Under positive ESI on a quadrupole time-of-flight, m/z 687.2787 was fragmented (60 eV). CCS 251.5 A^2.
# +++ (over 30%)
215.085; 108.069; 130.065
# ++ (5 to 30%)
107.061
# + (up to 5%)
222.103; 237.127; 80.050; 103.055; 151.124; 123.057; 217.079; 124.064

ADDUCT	[2M+H]+
FORMULA	C18H21N3O2S
FRAGMENTS	222.103 C14H12N3+; 130.065 C9H8N+; 108.069 C6H8N2+; 107.061 C6H7N2+; 103.055 C8H7+
RDBE	10
SMILES	CCCS(=O)(=O)Nc1cccc(NC(C)c2cccc(C#N)c2)c1
